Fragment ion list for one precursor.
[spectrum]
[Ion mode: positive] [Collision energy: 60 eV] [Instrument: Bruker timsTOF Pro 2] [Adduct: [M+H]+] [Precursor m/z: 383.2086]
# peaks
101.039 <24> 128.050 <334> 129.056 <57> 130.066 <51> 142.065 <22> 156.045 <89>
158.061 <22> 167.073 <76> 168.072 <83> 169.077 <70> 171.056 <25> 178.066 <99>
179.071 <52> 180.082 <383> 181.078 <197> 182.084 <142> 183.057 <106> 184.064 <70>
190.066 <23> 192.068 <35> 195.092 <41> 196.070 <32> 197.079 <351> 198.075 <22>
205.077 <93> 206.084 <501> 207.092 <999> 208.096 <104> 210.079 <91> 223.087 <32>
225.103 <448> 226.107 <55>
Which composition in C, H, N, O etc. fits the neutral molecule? C21H26N4O3. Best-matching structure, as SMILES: COC(=O)N1CCCC(NC(=O)c2cc3ccccc3nc2N2CCCC2)C1. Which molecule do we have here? methyl 3-[2-(pyrrolidin-1-yl)quinoline-3-amido]piperidine-1-carboxylate.
